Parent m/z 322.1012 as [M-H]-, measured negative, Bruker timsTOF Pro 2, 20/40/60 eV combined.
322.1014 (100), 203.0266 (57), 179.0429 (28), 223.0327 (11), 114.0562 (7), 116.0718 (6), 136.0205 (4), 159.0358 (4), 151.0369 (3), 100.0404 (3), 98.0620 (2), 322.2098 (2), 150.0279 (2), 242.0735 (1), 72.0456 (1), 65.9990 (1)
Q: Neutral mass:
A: 323.1081
Q: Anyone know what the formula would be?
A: C15H15F2N3O3
Q: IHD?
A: 9
Q: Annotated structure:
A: c1[nH]nc(-c2c(F)cccc2F)c1C(=O)OC(C)CNC(C)=O
Q: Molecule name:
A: 1-acetamidopropan-2-yl 3-(2,6-difluorophenyl)-1H-pyrazole-4-carboxylate
